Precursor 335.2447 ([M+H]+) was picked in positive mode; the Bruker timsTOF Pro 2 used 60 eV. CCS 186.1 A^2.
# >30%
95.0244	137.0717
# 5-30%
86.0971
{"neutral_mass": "334.2369", "formula": "C18H30N4O2", "smiles": "CCCn1cc(C(=O)NCC2(N3CCCCC3)CCOCC2)cn1", "name": "N-{[4-(piperidin-1-yl)oxan-4-yl]methyl}-1-propyl-1H-pyrazole-4-carboxamide"}
